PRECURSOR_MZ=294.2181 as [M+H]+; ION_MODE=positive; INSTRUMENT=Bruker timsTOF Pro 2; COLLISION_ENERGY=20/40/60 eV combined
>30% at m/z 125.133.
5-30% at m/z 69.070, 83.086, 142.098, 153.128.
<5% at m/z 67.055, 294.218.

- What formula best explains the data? C16H27N3O2
- Elucidated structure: Cc1noc(C(C)N(C)C(=O)C2CC(C)CC(C)(C)C2)n1
- Name: N,3,3,5-tetramethyl-N-[1-(3-methyl-1,2,4-oxadiazol-5-yl)ethyl]cyclohexane-1-carboxamide
